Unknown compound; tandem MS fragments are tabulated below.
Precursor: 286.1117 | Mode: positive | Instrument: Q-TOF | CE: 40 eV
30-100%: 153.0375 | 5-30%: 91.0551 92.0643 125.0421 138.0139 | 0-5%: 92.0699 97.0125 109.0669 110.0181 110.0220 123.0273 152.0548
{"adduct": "[M+H]+", "fragments": "153.0375 C8H9OS+; 138.0139 C7H6OS+; 125.0421 C7H9S+; 110.0181 C6H6S+", "formula": "C13H19NO4S", "groups": "carboxylic acid, amide, methoxy, thiophene", "smiles": "c1(C(=O)NC(CCOC)C(=O)O)ccc(C(C)C)s1"}
